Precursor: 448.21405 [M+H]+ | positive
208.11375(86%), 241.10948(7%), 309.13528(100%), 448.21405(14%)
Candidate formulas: C18H34N5O4PS (-0.3 ppm), C25H26FN5O2 (-0.6 ppm), C27H30ClN3O (-2.2 ppm), C15H35FN5O5PS (-2.9 ppm), C17H33ClF3N5OS (+4.8 ppm); 70 CHNOPSFCl formulas within 5 ppm
What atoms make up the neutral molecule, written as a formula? C25H26FN5O2
What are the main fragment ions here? 309.13528 C17H17N4O2+; 208.11375 C12H15FNO+
Compound: K-Ras-PDEdelta-IN-1
Any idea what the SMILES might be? c12nn(-c3ccc(C)cc3)cc1c(C)nn(CCCC(=O)NCCc1ccc(F)cc1)c2=O
MS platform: Orbitrap ID-X
Collision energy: NCE 20%
